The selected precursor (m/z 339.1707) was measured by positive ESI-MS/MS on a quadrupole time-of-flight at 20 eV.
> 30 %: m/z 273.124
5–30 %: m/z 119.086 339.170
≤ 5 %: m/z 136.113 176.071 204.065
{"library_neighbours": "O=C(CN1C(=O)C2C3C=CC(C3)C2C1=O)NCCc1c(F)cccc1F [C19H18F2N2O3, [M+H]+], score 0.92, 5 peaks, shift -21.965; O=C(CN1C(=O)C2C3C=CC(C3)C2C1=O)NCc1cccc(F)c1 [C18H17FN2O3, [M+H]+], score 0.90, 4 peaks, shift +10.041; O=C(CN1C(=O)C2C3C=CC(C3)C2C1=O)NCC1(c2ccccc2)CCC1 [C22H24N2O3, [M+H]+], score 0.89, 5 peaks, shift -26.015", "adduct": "[M+H]+", "formula": "C20H22N2O3", "name": "2-{3,5-dioxo-4-azatricyclo[5.2.1.0,2,6]dec-8-en-4-yl}-N-[2-(4-methylphenyl)ethyl]acetamide", "smiles": "Cc1ccc(CCNC(=O)CN2C(=O)C3C4C=CC(C4)C3C2=O)cc1"}
